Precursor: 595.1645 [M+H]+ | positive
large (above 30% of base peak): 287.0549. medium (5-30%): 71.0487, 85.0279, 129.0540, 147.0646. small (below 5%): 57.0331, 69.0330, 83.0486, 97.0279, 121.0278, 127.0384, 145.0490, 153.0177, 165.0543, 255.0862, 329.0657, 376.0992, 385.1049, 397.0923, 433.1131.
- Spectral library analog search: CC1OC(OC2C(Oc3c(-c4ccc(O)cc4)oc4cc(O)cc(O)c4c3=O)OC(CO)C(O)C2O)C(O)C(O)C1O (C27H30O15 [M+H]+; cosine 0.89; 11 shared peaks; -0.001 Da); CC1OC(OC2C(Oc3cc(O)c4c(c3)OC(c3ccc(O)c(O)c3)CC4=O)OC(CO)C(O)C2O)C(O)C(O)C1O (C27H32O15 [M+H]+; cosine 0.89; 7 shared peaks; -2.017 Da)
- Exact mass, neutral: 594.1585
- MolecularFormula: C27H30O15
- Superclass/class: Phenylpropanoids and polyketides / Flavonoids
- Biosynthetic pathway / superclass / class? Shikimates and Phenylpropanoids; Flavonoids; Flavonols
- Enter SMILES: c1cc(-c2oc3cc(O)cc(O)c3c(=O)c2OC2OC(C)C(O)C(O)C2OC2OC(CO)C(O)C(O)C2O)ccc1O
- Name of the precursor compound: Kaempferol-3-O-glucosyl(1-2)rhamnoside
- Anyone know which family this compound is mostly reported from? Ginkgoaceae
- Which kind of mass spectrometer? Orbitrap ID-X
- Energy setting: stepped or merged NCE 15/20/60
